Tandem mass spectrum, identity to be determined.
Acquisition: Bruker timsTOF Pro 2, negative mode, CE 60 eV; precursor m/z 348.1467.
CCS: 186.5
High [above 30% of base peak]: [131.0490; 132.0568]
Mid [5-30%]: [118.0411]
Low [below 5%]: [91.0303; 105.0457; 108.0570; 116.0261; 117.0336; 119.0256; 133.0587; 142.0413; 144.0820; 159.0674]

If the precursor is [M-H]-, then M = 348.1467 + 1.0073 = 349.1540 Da.
10 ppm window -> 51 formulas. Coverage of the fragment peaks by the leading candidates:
C19H19N5O2 +0.3 ppm, 100%
C16H20FN5O3 -3.0 ppm, 100%
C17H18F3N5 +7.3 ppm, 100%
While C19H19N5O2 and C17H18F3N5 explain an equal share of the peaks, the assignment goes to C19H19N5O2 (+0.3 ppm, RDBE 13).
Diagnostic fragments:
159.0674 C8H7N4-, loss of C11H11NO2
132.0568 C7H6N3-, loss of C12H12N2O2
131.0490 C9H7O-, loss of C10H11N5O
118.0411 C6H4N3-, loss of C13H14N2O2
Identified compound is 2-[(3,5-dimethylphenyl)formamido]-N-[2-(1H-pyrazol-1-yl)pyridin-3-yl]acetamide; C19H19N5O2; Cc1cc(C)cc(C(=O)NCC(=O)Nc2cccnc2-n2cccn2)c1
